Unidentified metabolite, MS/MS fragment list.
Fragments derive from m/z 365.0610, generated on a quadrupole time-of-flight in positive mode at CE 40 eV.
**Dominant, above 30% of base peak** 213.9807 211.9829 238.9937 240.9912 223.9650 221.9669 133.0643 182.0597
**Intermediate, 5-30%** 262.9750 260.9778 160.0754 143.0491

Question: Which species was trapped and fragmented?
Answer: [M+H]+
Question: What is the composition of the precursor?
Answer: C15H18BrN4O2+
Question: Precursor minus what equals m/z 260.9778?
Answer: C5H12O2
Question: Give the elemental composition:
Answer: C15H17BrN4O2
Question: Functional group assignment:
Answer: amide; benzene ring; aryl bromide
Question: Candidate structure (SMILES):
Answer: O=C(COC1CCCC1)Nc1cc(Br)ccc1-n1cncn1
